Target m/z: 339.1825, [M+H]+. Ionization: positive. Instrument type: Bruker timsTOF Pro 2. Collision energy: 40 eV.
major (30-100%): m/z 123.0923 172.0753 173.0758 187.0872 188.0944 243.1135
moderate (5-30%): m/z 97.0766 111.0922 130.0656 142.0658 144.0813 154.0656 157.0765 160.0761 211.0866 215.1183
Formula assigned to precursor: C19H23N4O2+. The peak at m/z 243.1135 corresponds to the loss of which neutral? C5H8N2. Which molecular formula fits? C19H22N4O2. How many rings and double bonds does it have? 11. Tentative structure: COc1cc(CNC(=O)C(C)n2nc(C)cc2C)c2ccccc2n1.
